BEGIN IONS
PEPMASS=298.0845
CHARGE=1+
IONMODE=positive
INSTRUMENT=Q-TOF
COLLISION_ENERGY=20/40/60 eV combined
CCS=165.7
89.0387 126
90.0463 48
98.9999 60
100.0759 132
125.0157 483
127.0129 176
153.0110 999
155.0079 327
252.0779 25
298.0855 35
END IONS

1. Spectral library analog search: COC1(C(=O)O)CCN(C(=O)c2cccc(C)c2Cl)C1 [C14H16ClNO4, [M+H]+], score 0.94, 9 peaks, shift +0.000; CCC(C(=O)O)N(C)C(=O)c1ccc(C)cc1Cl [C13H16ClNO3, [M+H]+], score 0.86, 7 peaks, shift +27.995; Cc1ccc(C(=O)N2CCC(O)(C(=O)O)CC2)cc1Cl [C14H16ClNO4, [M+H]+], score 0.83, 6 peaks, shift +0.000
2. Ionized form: [M+H]+
3. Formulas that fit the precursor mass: C7H15F4N3O3S (+0.7 ppm), C14H16ClNO4 (+1.5 ppm), C7H10F3N7O3 (-8.4 ppm); 46 CHNOPSFCl formulas within 10 ppm
4. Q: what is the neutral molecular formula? C14H16ClNO4
5. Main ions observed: 153.0110 C8H6ClO+; 125.0157 C7H6Cl+; 100.0759 C5H10NO+
6. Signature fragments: 125.0157 = chlorobenzyl
7. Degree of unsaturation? 7
8. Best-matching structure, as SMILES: Cc1cc(C(=O)NC2(C(=O)O)CCOCC2)ccc1Cl
